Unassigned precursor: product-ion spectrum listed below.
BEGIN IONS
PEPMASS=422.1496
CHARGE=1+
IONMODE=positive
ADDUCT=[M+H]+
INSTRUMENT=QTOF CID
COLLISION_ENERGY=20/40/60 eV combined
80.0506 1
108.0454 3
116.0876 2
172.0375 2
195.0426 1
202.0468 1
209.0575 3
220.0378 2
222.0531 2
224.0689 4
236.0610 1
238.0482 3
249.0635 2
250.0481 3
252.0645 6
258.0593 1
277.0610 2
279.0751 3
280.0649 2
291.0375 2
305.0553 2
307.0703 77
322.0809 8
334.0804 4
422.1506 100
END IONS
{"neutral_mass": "421.1413", "precursor_ion": "C21H20F4N3O2+", "fragments": "334.0804 C16H11F3N3O2+, 322.0809 C15H11F3N3O2+, 307.0703 C15H10F3N2O2+", "formula": "C21H19F4N3O2", "rdbe": "12", "groups": "amide; benzene ring; pyridine; piperidine; trifluoromethyl", "smiles": "Cc1noc2nc(-c3cccc(C(F)(F)F)c3)cc(C(=O)N3CCCC(CF)C3)c12"}
